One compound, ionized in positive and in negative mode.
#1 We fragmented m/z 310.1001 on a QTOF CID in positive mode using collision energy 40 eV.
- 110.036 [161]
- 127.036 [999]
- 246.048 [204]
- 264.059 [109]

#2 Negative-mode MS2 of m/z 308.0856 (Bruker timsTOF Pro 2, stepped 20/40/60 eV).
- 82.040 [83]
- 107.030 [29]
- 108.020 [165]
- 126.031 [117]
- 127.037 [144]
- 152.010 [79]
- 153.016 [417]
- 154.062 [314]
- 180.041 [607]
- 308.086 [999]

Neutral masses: 309.0928 from 310.1001 as [M+H]+, 309.0929 from 308.0856 as [M-H]-.
- Which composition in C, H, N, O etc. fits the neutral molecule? C14H13F2N3O3
- Annotate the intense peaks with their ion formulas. from the [M+H]+ precursor, 264.059 C12H8F2N3O2+, 246.048 C12H6F2N3O+, 127.036 C7H5F2+
- Which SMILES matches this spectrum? CCOC(=O)c1cc(NC(=O)Cc2ccc(F)c(F)c2)[nH]n1
- What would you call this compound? ethyl 5-[2-(3,4-difluorophenyl)acetamido]-1H-pyrazole-3-carboxylate
